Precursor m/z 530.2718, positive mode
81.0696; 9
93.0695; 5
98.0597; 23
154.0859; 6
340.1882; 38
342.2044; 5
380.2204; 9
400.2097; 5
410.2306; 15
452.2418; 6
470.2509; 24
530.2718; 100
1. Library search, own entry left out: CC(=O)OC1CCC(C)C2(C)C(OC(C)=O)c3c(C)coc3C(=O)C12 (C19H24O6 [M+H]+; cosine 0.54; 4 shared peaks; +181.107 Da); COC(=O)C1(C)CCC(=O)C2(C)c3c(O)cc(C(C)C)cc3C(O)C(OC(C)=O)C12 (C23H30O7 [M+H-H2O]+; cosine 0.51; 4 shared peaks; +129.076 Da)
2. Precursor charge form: [M+Na]+
3. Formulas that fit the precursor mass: C23H45F4NO2S2 (-0.4 ppm), C27H41NO8 (-1.3 ppm), C25H47Cl2N3OS (+1.8 ppm), C24H41N7OS2 (+2.3 ppm), C25H41ClF3N3O2 (-2.7 ppm); 72 CHNOPSFCl formulas within 5 ppm
4. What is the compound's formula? C27H41NO8
5. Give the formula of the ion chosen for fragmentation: C27H41NNaO8+
6. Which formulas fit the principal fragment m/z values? 470.2509 C25H37NNaO6+; 452.2418 C25H35NNaO5+; 410.2306 C23H33NNaO4+; 380.2204 C22H31NNaO3+; 340.1882 C19H27NNaO3+; 154.0859 C8H12NO2+; 98.0597 C5H8NO+; 81.0696 C6H9+
7. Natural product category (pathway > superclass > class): Fatty acids; Fatty amides; N-acyl amines
8. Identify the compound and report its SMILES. CC(=O)OC(C)C=CC(=O)NC1CC(C)C(CC=C(C)C=CC2OC(C)(O)CC3(CO3)C2O)OC1C
9. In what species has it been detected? Burkholderia thailandensis
10. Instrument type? Orbitrap ID-X, MSn scans merged into one pseudo-MS2
11. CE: NCE 20/40/45/60 merged
